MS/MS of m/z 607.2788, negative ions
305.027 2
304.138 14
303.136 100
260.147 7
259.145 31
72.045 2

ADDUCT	[2M-H]-
NEUTRAL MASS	304.1423
FORMULA	C16H20N2O4
NAME	4-[4-(N-methylacetamido)piperidine-1-carbonyl]benzoic acid
SMILES	CC(=O)N(C)C1CCN(C(=O)c2ccc(C(=O)O)cc2)CC1
INSTRUMENT	Bruker timsTOF Pro 2
COLLISION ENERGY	40 eV
CCS	240.2
